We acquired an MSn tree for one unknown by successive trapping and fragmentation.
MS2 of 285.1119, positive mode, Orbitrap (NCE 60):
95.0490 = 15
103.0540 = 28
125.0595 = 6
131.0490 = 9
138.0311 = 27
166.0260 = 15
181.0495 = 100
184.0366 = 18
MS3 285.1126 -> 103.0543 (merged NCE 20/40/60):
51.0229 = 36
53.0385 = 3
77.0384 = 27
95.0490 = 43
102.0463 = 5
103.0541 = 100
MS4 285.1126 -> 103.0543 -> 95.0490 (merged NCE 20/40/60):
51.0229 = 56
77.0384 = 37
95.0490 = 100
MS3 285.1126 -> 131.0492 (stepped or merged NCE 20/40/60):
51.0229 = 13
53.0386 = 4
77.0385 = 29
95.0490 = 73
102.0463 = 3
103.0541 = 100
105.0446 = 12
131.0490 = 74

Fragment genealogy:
C17H17O4+ -(C9H10O4)-> C8H7+
C17H17O4+ -(C8H10O3)-> C9H7O+
Adduct: [M+H]+
Determine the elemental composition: C17H16O4
Which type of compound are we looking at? Linear 1,3-diarylpropanoids / Chalcones and dihydrochalcones
Where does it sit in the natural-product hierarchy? Shikimates and Phenylpropanoids / Flavonoids
Name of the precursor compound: Flavokawain b
Deduced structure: COc1cc(O)c(C(=O)C=Cc2ccccc2)c(OC)c1
Which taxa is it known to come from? Piper methysticum, Piper majusculum, Persicaria ferruginea, Alpinia zerumbet and 11 more
